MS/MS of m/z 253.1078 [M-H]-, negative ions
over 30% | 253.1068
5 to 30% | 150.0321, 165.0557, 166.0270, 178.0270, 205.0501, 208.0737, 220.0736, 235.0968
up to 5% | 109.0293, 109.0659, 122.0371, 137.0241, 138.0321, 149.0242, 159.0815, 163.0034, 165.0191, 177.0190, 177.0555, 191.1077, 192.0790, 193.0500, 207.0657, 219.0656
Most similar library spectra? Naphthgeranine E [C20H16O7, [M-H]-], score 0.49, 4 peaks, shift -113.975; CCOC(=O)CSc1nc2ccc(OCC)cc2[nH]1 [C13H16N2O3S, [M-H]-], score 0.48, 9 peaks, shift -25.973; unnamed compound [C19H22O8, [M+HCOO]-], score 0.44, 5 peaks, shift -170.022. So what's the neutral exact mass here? 254.1154. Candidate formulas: C11H20F2O2S (-0.5 ppm), C13H18O5 (-1.4 ppm), C8H19ClN4O3 (+2.0 ppm); 8 CHNOPSFCl formulas within 5 ppm. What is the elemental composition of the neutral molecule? C13H18O5. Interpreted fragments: 235.0968 C13H15O4-, 220.0736 C12H12O4-, 208.0737 C11H12O4-, 205.0501 C11H9O4-, 178.0270 C9H6O4-, 166.0270 C8H6O4-, 165.0557 C9H9O3-, 150.0321 C8H6O3-. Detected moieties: ketone, phenol, alcohol, methoxy, benzene ring. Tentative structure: CCCC(=O)c1c(OC)cc(O)c(CCO)c1O. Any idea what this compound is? Phomalone. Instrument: Orbitrap ID-X. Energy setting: NCE 20/45/60 merged.
